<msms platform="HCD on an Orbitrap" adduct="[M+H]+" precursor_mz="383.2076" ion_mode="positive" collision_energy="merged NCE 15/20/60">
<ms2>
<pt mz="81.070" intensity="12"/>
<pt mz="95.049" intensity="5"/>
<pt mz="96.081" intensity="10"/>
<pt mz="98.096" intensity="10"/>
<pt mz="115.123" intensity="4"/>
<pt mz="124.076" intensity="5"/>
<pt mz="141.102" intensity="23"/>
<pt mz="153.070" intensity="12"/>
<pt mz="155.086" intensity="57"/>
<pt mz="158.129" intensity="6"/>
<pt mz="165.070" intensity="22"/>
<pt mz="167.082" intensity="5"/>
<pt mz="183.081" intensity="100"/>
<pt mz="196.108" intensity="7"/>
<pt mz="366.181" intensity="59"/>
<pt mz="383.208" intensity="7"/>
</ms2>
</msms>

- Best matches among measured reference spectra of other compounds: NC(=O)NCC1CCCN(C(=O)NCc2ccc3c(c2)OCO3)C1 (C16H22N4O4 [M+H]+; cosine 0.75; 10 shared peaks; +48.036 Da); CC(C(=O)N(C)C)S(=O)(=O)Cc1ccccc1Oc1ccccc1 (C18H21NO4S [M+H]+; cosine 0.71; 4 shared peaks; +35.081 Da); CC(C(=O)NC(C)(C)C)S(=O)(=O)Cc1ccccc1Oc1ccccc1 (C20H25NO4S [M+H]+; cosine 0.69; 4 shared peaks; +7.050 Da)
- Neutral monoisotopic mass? 382.2005
- Give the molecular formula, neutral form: C21H26N4O3
- Top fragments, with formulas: 366.181 C21H24N3O3+; 183.081 C13H11O+; 165.070 C13H9+; 155.086 C12H11+; 141.102 C7H13N2O+
- What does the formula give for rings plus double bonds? 11
- Molecular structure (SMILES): NC(=O)NCC1CCCN(C(=O)NCc2ccccc2Oc2ccccc2)C1
